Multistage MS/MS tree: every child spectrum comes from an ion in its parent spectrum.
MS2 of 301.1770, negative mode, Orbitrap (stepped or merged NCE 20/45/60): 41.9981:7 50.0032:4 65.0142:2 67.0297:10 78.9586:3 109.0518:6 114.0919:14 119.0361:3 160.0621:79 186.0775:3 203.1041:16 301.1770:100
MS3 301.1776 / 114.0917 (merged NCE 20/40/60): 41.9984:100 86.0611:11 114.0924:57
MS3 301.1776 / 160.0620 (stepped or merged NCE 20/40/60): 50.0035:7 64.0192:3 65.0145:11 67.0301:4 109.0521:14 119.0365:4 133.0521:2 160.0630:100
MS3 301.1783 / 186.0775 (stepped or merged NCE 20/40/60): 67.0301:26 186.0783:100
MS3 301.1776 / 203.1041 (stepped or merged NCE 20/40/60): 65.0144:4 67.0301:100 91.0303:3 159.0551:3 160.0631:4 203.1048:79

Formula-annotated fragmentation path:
C15H21N6O-, minus C9H9N5 gives C6H12NO-
C15H21N6O-, minus C8H15NO gives C7H6N5-
C15H21N6O-, minus C6H13NO gives C9H8N5-
C15H21N6O-, minus C6H10O gives C9H11N6-
{"adduct": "[M-H]-", "formula": "C15H22N6O", "smiles": "CCC(CC)C(=O)NCCNc1ccc(-n2cccn2)nn1"}
